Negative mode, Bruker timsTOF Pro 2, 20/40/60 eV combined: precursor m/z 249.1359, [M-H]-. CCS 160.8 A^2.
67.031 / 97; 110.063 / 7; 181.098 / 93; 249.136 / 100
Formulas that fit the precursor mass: C12H18N4O2 (+0.8 ppm), C9H19FN4O3 (-3.8 ppm), C11H23ClN2O2 (-6.5 ppm); 7 CHNOPSFCl formulas within 10 ppm. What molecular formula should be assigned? C12H18N4O2. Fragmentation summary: 181.098 C9H13N2O2-, 110.063 C6H8NO-, 67.031 C3H3N2-. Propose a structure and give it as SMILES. CC1CC(=O)NC(C(=O)NCCn2cccn2)C1.
